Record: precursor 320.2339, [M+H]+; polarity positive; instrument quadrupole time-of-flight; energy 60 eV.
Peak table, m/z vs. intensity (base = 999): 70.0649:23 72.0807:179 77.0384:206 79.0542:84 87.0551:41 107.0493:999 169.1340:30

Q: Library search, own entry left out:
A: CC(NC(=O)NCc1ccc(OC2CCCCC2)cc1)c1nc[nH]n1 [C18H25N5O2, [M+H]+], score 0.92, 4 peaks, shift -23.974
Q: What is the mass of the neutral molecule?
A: 319.2260
Q: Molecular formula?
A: C18H29N3O2
Q: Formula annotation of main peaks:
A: 107.0493 C7H7O+; 77.0384 C6H5+; 72.0807 C4H10N+
Q: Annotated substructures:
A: phenol, tertiary amine, urea, benzene ring
Q: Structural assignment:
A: O=C(NCC1CCCC1)N(CCN(C)C)Cc1cccc(O)c1
Q: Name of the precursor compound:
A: 3-(cyclopentylmethyl)-1-[2-(dimethylamino)ethyl]-1-[(3-hydroxyphenyl)methyl]urea
